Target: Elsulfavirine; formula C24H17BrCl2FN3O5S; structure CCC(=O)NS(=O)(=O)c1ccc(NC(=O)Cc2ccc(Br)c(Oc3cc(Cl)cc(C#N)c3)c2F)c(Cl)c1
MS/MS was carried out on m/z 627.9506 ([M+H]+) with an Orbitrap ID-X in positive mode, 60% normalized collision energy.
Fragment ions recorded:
<pre>
224.051		14
142.005		100
126.010		28
90.033		17
57.033		20
</pre>
